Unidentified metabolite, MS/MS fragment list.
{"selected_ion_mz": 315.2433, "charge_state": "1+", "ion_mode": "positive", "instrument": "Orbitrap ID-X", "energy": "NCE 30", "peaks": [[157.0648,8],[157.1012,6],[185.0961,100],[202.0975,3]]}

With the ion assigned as [M+H]+, the free molecule has mass 315.2433 - 1.0073 = 314.2360.
Considering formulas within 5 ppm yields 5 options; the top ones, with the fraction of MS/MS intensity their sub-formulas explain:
C20H30N2O +0.7 ppm, 98%
C10H28F2N8O +1.9 ppm, 98%
C18H35O2P -4.6 ppm, 0%
Fragment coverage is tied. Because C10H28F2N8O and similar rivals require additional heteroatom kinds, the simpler C20H30N2O is chosen (+0.7 ppm; RDBE 7).
My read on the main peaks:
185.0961 C13H13O+, loss of C7H18N2
157.1012 C12H13+, loss of C8H18N2O
157.0648 C11H9O+, loss of C9H22N2
Possible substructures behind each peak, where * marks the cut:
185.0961 *Cc1c(OCC)ccc2ccccc12
So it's C(NCCCN(CC)CC)c1c(OCC)ccc2ccccc12, which fits C20H30N2O.
